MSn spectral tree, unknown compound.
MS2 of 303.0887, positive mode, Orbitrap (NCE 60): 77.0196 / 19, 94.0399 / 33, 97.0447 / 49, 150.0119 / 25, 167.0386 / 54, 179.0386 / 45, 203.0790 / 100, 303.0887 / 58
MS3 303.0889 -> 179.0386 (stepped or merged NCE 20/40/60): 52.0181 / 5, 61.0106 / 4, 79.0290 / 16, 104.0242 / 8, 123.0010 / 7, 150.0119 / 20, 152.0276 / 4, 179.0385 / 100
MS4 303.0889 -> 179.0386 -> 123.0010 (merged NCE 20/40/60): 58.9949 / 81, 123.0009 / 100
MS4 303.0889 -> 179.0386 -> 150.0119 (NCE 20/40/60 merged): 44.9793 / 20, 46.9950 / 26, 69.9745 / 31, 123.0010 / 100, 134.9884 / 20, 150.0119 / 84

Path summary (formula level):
C12H14F3N4S+ -(C5H7F3)-> C7H7N4S+ -(C2H4N2)-> C5H3N2S+
C12H14F3N4S+ -(C5H7F3)-> C7H7N4S+ -(CH3N)-> C6H4N3S+
1. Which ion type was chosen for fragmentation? [M+H]+
2. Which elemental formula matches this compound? C12H13F3N4S
3. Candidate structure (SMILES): FC(F)(F)C1CCN(c2nc(SC)ncc2C#N)CC1
